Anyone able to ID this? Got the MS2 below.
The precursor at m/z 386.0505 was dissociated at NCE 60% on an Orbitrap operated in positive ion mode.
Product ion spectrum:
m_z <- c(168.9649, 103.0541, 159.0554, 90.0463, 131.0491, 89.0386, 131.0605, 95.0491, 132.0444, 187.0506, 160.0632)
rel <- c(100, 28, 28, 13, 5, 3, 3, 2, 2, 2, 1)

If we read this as [M+H]+, the neutral should be 386.0505 - 1.0073 = 385.0432 Da.
Allowing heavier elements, C18H16BrN3O2 fits at +1.6 ppm (RDBE 12).
My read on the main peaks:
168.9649 C7H6Br+, loss of C11H11N3O2
159.0554 C9H7N2O+, loss of C9H10BrNO
131.0491 C9H7O+, loss of C9H10BrN3O
103.0541 C8H7+, loss of C10H10BrN3O2
90.0463 C7H6+, loss of C11H11BrN3O2
So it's CN(Cc1ccccc1Br)C(=O)Cc1n[nH]c(=O)c2ccccc12, which fits C18H16BrN3O2.
